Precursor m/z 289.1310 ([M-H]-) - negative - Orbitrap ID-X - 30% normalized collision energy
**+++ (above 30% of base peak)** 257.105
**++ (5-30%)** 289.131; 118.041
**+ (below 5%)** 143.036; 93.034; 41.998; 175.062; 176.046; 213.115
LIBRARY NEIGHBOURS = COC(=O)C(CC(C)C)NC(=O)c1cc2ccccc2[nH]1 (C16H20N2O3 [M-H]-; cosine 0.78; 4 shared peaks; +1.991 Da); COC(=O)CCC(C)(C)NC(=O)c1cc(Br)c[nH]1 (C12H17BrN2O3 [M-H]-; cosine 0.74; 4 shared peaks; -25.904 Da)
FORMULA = C14H18N4O3
FRAGMENTS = 257.105 C13H13N4O2-; 143.036 C7H3N4-; 118.041 C6H4N3-
DIAGNOSTIC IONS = 41.998 = cyanate
RDBE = 8
SMILES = COC(=O)C(C)(C)CCNC(=O)c1ccnc2nc[nH]c12
